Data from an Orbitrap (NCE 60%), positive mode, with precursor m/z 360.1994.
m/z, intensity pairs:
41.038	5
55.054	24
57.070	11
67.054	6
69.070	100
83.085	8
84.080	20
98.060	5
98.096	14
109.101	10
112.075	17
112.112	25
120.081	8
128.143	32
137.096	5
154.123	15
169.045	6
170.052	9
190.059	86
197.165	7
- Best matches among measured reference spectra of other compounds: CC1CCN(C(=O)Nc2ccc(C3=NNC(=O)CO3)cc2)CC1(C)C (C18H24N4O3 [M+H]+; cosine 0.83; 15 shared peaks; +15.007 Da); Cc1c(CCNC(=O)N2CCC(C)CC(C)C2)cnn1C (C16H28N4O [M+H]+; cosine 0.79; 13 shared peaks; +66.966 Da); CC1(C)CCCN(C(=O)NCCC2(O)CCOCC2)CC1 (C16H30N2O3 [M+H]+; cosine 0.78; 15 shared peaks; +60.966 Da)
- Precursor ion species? [M+H]+
- Which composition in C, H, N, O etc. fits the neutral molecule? C16H24F3N5O
- Key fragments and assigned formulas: 190.059 C7H7F3N3+, 128.143 C8H18N+, 112.112 C7H14N+, 69.070 C5H9+, 55.054 C4H7+
- Give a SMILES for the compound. CC1(C)CCCN(C(=O)NCCNc2nccc(C(F)(F)F)n2)CC1
